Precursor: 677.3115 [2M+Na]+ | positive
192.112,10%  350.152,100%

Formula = C15H25N3O3S
Fragments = 192.112 C8H15N3NaO+
Smiles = O=C1NCCN1C1CCCN(S(=O)(=O)C2CC3CCCC32)C1
Instrument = Bruker timsTOF Pro 2
Collision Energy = 60 eV
Ccs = 249.8
